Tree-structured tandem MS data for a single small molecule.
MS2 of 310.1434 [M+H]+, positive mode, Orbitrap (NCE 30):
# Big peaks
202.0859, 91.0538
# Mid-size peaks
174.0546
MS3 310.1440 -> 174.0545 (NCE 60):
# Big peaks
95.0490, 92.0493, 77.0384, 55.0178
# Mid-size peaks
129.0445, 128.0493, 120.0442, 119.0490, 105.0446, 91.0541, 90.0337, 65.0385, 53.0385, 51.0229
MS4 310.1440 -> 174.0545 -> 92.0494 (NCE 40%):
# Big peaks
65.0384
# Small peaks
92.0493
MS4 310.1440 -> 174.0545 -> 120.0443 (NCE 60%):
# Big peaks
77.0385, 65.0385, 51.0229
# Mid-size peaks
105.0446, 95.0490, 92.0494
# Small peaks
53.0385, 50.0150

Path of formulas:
C19H20NO3+ -(C9H12O)-> C10H8NO2+ -(C3H2O)-> C7H6NO+
1. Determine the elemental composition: C19H19NO3
2. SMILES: O=c1c(CCCOCc2ccccc2)c(O)[nH]c2ccccc12
